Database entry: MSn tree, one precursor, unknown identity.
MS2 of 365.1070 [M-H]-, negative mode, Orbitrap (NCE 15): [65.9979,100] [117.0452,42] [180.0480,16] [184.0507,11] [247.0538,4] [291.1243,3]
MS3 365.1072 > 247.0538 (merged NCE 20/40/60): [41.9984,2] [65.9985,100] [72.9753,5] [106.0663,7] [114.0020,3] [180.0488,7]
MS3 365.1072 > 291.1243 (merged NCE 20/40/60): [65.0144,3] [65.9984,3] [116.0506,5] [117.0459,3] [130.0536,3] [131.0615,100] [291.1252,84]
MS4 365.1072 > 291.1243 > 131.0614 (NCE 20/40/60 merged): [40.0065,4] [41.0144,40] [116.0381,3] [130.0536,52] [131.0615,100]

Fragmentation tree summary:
C19H17N4O2S- -(C7H6N2)-> C12H11N2O2S-
{"formula": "C19H18N4O2S", "name": "2-[(6-amino-4-oxo-1-phenyl-1,4-dihydro-2-pyrimidinyl)thio]-N-(4-methylphenyl)acetamide", "smiles": "c1(NC(=O)CSc2nc(=O)cc(N)n2-c2ccccc2)ccc(C)cc1"}
